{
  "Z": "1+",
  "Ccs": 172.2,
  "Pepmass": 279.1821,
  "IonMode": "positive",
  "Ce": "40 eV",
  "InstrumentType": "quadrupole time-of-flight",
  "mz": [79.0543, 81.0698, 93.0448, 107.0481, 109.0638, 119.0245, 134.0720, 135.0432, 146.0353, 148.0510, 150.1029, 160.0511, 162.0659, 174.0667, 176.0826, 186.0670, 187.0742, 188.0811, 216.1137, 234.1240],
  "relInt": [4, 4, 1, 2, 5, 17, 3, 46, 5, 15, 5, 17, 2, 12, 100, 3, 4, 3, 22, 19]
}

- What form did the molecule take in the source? [M+H]+
- Losses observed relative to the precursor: C2H7N (dimethylamine or ethylamine) to 234.1240
- Neutral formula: C14H22N4O2
- Report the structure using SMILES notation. C(C)NC(=O)Nc1ccc(N2CC(C)OC(C)C2)nc1
